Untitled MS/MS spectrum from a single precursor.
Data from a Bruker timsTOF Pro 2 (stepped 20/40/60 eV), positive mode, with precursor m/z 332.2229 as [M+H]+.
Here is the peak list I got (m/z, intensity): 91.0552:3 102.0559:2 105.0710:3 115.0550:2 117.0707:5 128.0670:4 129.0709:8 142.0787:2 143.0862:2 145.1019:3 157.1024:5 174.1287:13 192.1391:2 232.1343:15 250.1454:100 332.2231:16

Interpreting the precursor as [M+H]+ gives M = 332.2229 - 1.0073, i.e. 331.2156 Da.
Formula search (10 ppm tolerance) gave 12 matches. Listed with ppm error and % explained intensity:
C13H29N7OS +0.6 ppm, 73%
C20H29NO3 +2.7 ppm, 98%
C15H30ClN5O +5.2 ppm, 69%
C14H30N5O2P +5.8 ppm, 66%
Peak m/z 102.0559 is consistent with C4H8NO2+, a subformula of C20H29NO3 but not of C13H29N7OS.
In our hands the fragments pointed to C20H29NO3: +2.7 ppm, RDBE 7.
Taking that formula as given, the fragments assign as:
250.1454 C14H20NO3+, loss of C6H10
232.1343 C14H18NO2+, loss of C6H12O
174.1287 C12H16N+, loss of C8H14O3
157.1024 C12H13+, loss of C8H17NO3
129.0709 C10H9+, loss of C10H21NO3
117.0707 C9H9+, loss of C11H21NO3
91.0552 C7H7+, loss of C13H23NO3; benzyl/tropylium
Our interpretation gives 2-(cyclohexyloxy)-1-[(3R,4R)-3-(hydroxymethyl)-4-phenylpiperidin-1-yl]ethan-1-one (C20H29NO3): O=C(COC1CCCCC1)N1CCC(c2ccccc2)C(CO)C1
